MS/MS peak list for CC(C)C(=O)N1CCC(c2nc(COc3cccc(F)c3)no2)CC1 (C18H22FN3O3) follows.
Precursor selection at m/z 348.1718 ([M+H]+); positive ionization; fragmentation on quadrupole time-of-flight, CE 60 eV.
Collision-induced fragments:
> 30 % | 84.081 / 94.065 / 95.029 / 97.045
5–30 % | 74.015 / 75.022 / 77.039 / 82.065 / 93.058 / 112.076 / 119.061 / 122.041 / 125.040 / 126.035 / 138.035 / 150.036
CCS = 174.7
